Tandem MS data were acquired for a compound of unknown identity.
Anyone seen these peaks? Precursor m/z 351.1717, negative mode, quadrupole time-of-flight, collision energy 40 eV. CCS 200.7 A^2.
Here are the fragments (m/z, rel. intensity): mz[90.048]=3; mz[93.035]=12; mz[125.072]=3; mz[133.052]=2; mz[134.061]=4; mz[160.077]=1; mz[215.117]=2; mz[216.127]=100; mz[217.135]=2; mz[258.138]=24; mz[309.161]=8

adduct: [M-H]-
neutral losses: C2H2O (ketene) to 309.161
formula: C21H24N2O3
name: N-(1-acetylpiperidin-4-yl)-4-(phenoxymethyl)benzamide
smiles: CC(=O)N1CCC(NC(=O)c2ccc(COc3ccccc3)cc2)CC1
